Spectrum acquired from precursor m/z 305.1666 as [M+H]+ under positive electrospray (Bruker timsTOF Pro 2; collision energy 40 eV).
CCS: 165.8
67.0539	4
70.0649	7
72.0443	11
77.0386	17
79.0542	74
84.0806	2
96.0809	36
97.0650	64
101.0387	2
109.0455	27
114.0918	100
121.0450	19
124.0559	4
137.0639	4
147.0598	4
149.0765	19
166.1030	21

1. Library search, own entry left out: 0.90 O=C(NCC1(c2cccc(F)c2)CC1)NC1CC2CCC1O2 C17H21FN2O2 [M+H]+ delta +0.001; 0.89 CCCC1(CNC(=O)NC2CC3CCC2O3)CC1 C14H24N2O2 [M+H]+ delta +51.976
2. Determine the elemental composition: C17H21FN2O2
3. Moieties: urea; benzene ring; aryl fluoride
4. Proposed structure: O=C(NCC1(c2ccc(F)cc2)CC1)NC1CC2CCC1O2
